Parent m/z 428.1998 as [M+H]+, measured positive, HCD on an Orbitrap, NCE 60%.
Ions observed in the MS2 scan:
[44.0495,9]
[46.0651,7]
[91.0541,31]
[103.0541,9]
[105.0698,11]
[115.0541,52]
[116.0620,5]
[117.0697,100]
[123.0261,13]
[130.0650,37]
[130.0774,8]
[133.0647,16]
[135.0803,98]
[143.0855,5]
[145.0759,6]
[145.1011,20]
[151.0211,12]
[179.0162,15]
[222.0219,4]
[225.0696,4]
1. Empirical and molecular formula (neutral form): C23H29N3O3S
2. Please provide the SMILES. CN(C)S(=O)(=O)c1cccc2c1CCN(C(=O)NCC1(Cc3ccccc3)CC1)C2
